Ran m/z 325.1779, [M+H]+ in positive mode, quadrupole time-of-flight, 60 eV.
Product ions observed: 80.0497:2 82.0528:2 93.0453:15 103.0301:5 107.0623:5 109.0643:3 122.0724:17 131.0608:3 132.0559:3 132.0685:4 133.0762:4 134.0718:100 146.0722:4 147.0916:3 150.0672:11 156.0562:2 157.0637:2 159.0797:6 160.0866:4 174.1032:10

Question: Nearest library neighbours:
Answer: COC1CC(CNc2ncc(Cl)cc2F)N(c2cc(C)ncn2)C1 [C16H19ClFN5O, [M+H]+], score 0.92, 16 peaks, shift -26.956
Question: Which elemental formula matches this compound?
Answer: C17H20N6O
Question: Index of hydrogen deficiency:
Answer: 11
Question: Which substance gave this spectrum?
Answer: 5-({[(2S,4S)-4-methoxy-1-(6-methylpyrimidin-4-yl)pyrrolidin-2-yl]methyl}amino)pyridine-2-carbonitrile
Question: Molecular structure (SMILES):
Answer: COC1CC(CNc2ccc(C#N)nc2)N(c2cc(C)ncn2)C1
